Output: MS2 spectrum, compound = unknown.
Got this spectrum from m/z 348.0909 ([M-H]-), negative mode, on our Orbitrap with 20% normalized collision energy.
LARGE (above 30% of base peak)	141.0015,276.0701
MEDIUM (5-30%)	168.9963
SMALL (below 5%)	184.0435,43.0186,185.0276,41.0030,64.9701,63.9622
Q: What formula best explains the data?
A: C17H19NO5S
Q: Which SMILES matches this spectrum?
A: CCOc1ccc(S(=O)(=O)N(C)Cc2ccccc2)cc1C(=O)O
